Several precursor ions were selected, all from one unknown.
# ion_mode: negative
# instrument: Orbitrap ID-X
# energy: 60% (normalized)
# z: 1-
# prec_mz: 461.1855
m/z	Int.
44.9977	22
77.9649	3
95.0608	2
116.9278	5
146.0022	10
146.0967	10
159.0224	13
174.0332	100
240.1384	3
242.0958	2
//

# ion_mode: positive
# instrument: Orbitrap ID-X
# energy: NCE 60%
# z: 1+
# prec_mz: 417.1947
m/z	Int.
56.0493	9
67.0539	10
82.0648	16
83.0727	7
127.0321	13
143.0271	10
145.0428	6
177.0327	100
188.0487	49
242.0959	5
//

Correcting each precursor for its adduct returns 416.1873 from 461.1855 as [M+HCOO]-; 416.1874 from 417.1947 as [M+H]+.
Elemental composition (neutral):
C21H28N4O3S
Which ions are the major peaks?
from the [M+HCOO]- precursor, 77.9649 NO2S-
SMILES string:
CCn1cnc(S(=O)(=O)N2CCC(C(=O)Nc3cccc4c3CCCC4)CC2)c1
